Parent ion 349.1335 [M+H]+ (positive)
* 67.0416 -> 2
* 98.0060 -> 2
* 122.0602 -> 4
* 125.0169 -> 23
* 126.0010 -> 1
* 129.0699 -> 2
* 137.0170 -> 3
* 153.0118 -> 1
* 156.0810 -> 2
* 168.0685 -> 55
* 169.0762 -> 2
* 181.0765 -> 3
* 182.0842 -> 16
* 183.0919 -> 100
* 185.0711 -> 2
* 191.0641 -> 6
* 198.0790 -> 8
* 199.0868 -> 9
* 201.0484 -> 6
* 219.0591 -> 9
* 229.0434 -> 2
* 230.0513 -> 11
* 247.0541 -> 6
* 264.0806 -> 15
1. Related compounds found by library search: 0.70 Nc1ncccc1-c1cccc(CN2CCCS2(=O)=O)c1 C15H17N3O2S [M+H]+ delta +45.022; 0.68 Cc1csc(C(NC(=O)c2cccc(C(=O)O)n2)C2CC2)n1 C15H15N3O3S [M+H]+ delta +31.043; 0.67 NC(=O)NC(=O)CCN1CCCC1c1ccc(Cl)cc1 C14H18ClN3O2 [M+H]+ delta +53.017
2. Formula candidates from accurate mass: C16H20N4O3S (+1.8 ppm), C13H18F6N2O2 (-2.9 ppm), C11H21ClN8OS (+4.2 ppm); 45 CHNOPSFCl formulas within 5 ppm
3. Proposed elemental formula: C16H20N4O3S
4. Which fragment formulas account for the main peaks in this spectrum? 264.0806 C12H14N3O2S+; 247.0541 C12H11N2O2S+; 230.0513 C12H10N2OS+; 219.0591 C11H11N2OS+; 201.0484 C11H9N2S+; 191.0641 C10H11N2S+; 183.0919 C12H11N2+; 181.0765 C12H9N2+
5. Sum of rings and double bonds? 9
6. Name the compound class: Pyridines and derivatives / Pyridinesulfonamides
7. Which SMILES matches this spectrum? Cc1cccc(Nc2ccncc2S(=O)(=O)NC(=O)NC(C)C)c1
8. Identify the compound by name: Torasemide
9. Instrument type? Orbitrap ID-X
10. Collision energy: 60% (normalized)
